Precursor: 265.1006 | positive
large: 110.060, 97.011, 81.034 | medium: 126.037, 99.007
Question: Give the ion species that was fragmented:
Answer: [M+H]+
Question: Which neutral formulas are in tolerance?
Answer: C13H16N2O2S (+0.3 ppm), C11H10F2N6 (-0.7 ppm), C8H16F4N2OS (+5.2 ppm), C15H17ClO2 (+6.1 ppm), C12H21ClO2S (-6.6 ppm); 25 CHNOPSFCl formulas within 10 ppm
Question: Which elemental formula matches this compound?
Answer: C13H16N2O2S
Question: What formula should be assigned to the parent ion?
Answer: C13H17N2O2S+
Question: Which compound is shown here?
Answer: 3-ethyl-1-[(furan-2-yl)methyl]-1-[(thiophen-2-yl)methyl]urea
Question: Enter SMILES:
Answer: c1coc(CN(Cc2cccs2)C(=O)NCC)c1
Question: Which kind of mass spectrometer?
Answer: Bruker timsTOF Pro 2
Question: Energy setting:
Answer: 20 eV
Question: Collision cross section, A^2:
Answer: 154.8
